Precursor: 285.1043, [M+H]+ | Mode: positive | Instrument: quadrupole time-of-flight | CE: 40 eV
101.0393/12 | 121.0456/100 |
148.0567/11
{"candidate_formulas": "C16H13FN2O2 (+3.2 ppm), C10H15F3N2O4 (-4.8 ppm), C12H22Cl2O3 (+8.5 ppm); 30 CHNOPSFCl formulas within 10 ppm", "formula": "C16H13FN2O2", "smiles": "Cc1cccn(Cc2coc(-c3ccc(F)cc3)n2)c1=O"}
